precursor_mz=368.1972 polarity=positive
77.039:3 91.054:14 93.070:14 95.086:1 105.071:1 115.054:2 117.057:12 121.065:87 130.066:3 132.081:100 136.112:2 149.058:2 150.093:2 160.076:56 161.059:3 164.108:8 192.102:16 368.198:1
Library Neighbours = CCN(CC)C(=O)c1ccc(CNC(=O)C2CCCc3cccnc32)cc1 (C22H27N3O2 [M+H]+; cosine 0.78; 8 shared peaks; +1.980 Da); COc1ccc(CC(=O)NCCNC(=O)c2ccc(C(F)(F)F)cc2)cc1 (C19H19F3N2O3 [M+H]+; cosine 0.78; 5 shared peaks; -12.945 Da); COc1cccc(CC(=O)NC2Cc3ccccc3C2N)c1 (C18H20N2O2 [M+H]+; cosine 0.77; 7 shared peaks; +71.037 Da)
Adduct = [M+H]+
Candidate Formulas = C21H25N3O3 (+0.9 ppm), C16H25F4N3O2 (+4.4 ppm), C16H34ClN3S2 (+4.5 ppm), C15H27F2N3O5 (-5.3 ppm), C18H29N3O3S (-8.3 ppm); 47 CHNOPSFCl formulas within 10 ppm
Formula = C21H25N3O3
Fragments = 192.102 C11H14NO2+, 160.076 C10H10NO+, 132.081 C9H10N+, 121.065 C8H9O+, 91.054 C7H7+
Rdbe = 11
Smiles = CN(C)C(=O)COc1cccc(CNC(=O)C2CCCc3cccnc32)c1
Instrument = Bruker timsTOF Pro 2
Collision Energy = 40 eV
Ccs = 183.3
